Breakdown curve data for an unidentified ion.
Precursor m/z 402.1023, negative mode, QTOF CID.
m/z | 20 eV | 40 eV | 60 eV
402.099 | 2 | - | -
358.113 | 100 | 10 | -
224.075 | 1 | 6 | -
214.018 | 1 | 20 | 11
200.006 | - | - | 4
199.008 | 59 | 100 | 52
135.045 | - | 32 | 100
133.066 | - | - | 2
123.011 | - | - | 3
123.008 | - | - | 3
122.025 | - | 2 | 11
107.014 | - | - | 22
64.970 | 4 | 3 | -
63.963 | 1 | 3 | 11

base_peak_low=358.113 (C19H20NO4S-); base_peak_high=135.045 (C8H7O2-)
What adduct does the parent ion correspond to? [M-H]-. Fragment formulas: 358.113 C19H20NO4S-, 214.018 C8H8NO4S-, 199.008 C8H7O4S-, 135.045 C8H7O2-, 107.014 C6H3O2-, 63.963 O2S-. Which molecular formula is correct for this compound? C20H21NO6S. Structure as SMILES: C1(C(=O)O)(c2ccccc2)CCN(S(=O)(=O)c2ccc3c(c2)OCCO3)CC1.
